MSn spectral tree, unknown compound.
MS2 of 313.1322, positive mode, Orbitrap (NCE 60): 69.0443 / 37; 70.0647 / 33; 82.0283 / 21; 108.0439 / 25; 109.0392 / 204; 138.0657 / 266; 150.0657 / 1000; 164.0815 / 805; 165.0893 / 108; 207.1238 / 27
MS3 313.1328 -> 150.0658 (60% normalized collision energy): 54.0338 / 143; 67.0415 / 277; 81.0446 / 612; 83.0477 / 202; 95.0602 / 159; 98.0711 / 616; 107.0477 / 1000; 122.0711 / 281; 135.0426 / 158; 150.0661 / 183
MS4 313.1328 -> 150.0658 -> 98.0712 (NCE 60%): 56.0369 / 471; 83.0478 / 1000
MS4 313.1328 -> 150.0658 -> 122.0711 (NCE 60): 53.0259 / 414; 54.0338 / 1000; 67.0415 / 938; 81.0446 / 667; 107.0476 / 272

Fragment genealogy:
C13H21N4O3S+ -(C6H13NO2S)-> C7H8N3O+ -(C3O)-> C4H8N3+
C13H21N4O3S+ -(C6H13NO2S)-> C7H8N3O+ -(CO)-> C6H8N3+
{"adduct": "[M+H]+", "formula": "C13H20N4O3S", "smiles": "c1(OC)ccnc(N2CC(CN(C)S(=O)(=O)C3CC3)C2)n1"}
